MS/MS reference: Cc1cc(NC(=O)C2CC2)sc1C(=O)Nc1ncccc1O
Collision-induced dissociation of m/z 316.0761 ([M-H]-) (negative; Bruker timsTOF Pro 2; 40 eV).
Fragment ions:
180.049 100 C9H10NOS-
111.015 45 C5H5NS-
135.020 30 C6H3N2O2-
